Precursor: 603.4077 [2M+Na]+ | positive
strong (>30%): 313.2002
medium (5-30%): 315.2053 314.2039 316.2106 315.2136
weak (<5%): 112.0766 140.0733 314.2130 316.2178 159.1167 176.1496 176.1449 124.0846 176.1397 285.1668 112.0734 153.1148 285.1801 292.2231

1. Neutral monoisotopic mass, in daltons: 290.2107
2. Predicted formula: C16H26N4O
3. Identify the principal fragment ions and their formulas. 313.2002 C16H26N4NaO+, 112.0766 C6H10NO+
4. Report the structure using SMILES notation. CC(C)CC1(C(=O)NCCc2nncn2C2CC2)CCC1
5. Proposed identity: N-[2-(4-cyclopropyl-4H-1,2,4-triazol-3-yl)ethyl]-1-(2-methylpropyl)cyclobutane-1-carboxamide
6. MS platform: Bruker timsTOF Pro 2
7. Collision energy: 20/40/60 eV combined
8. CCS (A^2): 248.1
